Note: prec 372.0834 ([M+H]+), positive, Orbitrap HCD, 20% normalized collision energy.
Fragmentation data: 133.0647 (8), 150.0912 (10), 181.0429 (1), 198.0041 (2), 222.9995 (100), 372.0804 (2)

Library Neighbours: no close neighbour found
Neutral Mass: 371.0762
Formula: C18H17N3O2S2
Fragments: 222.9995 C9H7N2OS2+, 150.0912 C9H12NO+, 133.0647 C9H9O+
Groups: amide, methoxy, benzene ring, thiazole
Smiles: c1(NC(=S)NC(=O)c2ccc(CC)cc2)nc2ccc(OC)cc2s1
